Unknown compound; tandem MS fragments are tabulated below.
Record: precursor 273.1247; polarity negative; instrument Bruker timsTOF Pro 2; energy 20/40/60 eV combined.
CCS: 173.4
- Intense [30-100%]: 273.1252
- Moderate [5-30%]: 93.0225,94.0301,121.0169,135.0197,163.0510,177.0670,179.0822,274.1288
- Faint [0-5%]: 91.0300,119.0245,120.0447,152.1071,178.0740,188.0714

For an [M-H]- ion, the uncharged species has mass 273.1247 + 1.0073 = 274.1320 Da.
Mass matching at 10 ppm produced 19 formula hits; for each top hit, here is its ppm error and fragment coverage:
C15H18N2O3 +0.9 ppm, 94%
C8H18N8OS -1.6 ppm, 75%
C10H19ClN6O +4.0 ppm, 92%
C9H19N6O2P +4.6 ppm, 94%
C8H15FN8O2 +6.5 ppm, 94%
Result: C15H18N2O3 (+0.9 ppm, RDBE 8). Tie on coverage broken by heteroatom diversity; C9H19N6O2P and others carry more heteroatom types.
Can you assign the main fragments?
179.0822 C9H11N2O2-, loss of C6H6O
177.0670 C9H9N2O2-, loss of C6H8O
163.0510 C8H7N2O2-, loss of C7H10O
135.0197 C6H3N2O2-, loss of C9H14O
121.0169 C6H3NO2-, loss of C9H14NO
94.0301 C5H4NO-, loss of C10H13NO2
93.0225 C5H3NO-, loss of C10H14NO2
Fragment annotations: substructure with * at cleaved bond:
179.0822 *N(C(=O)c1ccc(O)nc1)C(C)C
177.0670 *N(C(=O)c1ccc(O)nc1)C(C)C
135.0197 *N(*)C(=O)c1ccc(O)nc1
121.0169 *C(=O)c1ccc(O)nc1
Identification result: 6-hydroxy-N-[(5-methylfuran-2-yl)methyl]-N-(propan-2-yl)pyridine-3-carboxamide (C15H18N2O3) with SMILES Cc1ccc(CN(C(=O)c2ccc(O)nc2)C(C)C)o1.
